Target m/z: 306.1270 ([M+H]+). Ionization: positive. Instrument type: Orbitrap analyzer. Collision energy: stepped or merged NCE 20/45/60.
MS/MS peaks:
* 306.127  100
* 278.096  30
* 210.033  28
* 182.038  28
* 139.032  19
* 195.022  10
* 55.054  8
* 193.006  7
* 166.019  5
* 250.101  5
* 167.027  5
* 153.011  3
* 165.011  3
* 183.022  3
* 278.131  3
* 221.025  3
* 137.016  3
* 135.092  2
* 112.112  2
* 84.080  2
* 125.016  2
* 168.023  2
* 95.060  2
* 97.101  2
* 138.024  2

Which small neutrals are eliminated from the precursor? C2H4 (ethylene) to 278.096. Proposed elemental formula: C15H19N3O2S. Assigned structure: CCC1(CNC(=O)c2cnc3c(c2)NC(=O)CS3)CCC1.
